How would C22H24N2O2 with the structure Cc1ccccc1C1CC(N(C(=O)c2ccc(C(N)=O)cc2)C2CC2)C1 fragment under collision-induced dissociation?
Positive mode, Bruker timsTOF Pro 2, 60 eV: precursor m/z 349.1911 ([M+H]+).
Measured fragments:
75.0243 13 C6H3+
91.0550 32 C7H7+
103.0187 100 C7H3O+
105.0708 100 C8H9+
115.0550 49 C9H7+
117.0708 27 C9H9+
120.0453 16 C7H6NO+
128.0626 27 C10H8+
129.0705 54 C10H9+
130.0781 63 C10H10+
145.1021 16 C11H13+
148.0401 24 C8H6NO2+
